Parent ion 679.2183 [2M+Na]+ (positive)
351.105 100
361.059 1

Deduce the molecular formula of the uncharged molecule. C14H15F3N4O2. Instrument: Bruker timsTOF Pro 2. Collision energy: 20 eV. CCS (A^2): 248.9.
